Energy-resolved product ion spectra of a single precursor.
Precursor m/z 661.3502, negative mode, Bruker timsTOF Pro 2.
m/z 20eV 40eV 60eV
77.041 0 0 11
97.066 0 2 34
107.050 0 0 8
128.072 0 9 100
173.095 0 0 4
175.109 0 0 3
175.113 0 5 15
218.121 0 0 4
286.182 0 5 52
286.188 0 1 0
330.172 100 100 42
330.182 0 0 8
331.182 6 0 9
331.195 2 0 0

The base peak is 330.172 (C19H24NO4-) when the collision energy is low and 128.072 (C6H10NO2-) when it is high.
1. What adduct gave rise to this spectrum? [2M-H]-
2. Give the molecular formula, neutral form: C19H25NO4
3. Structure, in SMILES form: OC(=O)C1CCCN(C(=O)C(OC2CCCC2)c2ccccc2)C1
